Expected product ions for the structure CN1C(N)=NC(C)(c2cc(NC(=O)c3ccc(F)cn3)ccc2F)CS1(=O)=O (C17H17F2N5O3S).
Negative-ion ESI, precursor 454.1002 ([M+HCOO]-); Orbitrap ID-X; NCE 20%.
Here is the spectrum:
(299.0741,50%)
(313.0897,9%)
(324.1255,2%) = C17H15FN5O-
(346.0653,3%)
(408.0935,100%) = C17H16F2N5O3S-
